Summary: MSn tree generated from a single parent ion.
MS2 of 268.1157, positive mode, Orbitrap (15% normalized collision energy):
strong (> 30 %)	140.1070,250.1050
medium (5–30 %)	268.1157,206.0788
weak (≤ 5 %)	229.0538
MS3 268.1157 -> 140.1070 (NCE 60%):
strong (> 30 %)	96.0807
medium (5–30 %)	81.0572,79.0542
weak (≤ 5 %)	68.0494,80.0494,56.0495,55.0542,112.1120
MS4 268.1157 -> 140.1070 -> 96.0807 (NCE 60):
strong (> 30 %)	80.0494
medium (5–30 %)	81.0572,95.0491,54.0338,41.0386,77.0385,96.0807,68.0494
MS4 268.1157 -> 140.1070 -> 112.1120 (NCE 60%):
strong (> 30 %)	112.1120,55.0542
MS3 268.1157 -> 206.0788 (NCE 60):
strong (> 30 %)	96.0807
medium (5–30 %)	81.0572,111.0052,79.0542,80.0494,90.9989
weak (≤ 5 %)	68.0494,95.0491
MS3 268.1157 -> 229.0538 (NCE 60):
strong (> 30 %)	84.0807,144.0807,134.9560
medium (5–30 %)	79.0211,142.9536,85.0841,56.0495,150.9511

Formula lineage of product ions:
C11H17F3NO3+ -(C3H3F3O2)-> C8H14NO+ -(C2H4O)-> C6H10N+
C11H17F3NO3+ -(C3H3F3O2)-> C8H14NO+ -(CO)-> C7H14N+
C11H17F3NO3+ -(C2H6O2)-> C9H11F3NO+
C11H17F3NO3+ -(CH8F)-> C10H9F2NO3+
{"adduct": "[M+H]+", "formula": "C11H16F3NO3", "smiles": "O=C(O)CCC1CCCN(C(=O)CC(F)(F)F)C1"}
